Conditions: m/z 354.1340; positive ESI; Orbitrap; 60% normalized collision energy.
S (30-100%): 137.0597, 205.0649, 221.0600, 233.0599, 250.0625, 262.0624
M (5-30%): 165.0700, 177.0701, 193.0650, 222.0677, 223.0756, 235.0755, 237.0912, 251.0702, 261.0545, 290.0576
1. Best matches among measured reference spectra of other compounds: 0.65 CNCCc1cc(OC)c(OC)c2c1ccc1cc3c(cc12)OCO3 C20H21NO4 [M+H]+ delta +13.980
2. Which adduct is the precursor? [M+H]+
3. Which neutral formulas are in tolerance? C13H25ClN3O4P (-1.1 ppm), C20H19NO5 (+1.1 ppm), C12H20F5NO5 (+1.6 ppm), C9H22ClF2N5O5 (-2.9 ppm), C15H20ClN5O3 (+3.6 ppm); 34 CHNOPSFCl formulas within 5 ppm
4. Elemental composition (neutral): C20H19NO5
5. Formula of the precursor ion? C20H20NO5+
6. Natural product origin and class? Alkaloids; Tyrosine alkaloids; Aporphine alkaloids
7. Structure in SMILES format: COc1cc2c(cc1O)C1(Cc3ccc4c(c3C1=O)OCO4)N(C)CC2
8. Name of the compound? Parfumine
9. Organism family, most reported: Papaveraceae
